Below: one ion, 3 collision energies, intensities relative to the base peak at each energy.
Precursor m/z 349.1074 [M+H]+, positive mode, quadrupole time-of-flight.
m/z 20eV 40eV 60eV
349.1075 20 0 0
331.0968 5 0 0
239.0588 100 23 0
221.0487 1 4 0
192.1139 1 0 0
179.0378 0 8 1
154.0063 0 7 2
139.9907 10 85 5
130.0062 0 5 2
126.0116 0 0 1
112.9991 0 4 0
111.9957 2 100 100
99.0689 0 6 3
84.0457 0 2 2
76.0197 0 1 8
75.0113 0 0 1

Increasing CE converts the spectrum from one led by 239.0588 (C11H12ClN2O2+) to one led by 111.9957 (C5H3ClN+).
FRAGMENTS: 239.0588 C11H12ClN2O2+, 139.9907 C6H3ClNO+, 111.9957 C5H3ClN+
FORMULA: C16H17ClN4O3
SMILES: CC1OCCN(C(=O)c2ccc(Cl)cn2)C1c1nc(C2CC2)no1
NAME: (2R,3S)-4-(5-chloropyridine-2-carbonyl)-3-(3-cyclopropyl-1,2,4-oxadiazol-5-yl)-2-methylmorpholine
